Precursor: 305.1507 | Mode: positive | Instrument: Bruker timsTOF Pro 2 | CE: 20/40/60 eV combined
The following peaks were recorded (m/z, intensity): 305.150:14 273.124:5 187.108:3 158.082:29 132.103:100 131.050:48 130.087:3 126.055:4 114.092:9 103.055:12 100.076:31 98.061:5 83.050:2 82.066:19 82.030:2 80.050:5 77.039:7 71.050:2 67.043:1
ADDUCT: [M+H]+
NEUTRAL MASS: 304.1423
PRECURSOR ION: C16H21N2O4+
FRAGMENTS: 158.082 C7H12NO3+, 132.103 C6H14NO2+, 131.050 C9H7O+, 100.076 C5H10NO+, 82.066 C5H8N+
DIAGNOSTIC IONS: 77.039 = phenyl
FORMULA: C16H20N2O4
RDBE: 8
GROUPS: alcohol, methoxy, urea, benzene ring, pyrrolidine, furan
SMILES: COCC1CC(O)CN1C(=O)NCc1coc2ccccc12
NAME: (2S,4R)-N-[(1-benzofuran-3-yl)methyl]-4-hydroxy-2-(methoxymethyl)pyrrolidine-1-carboxamide
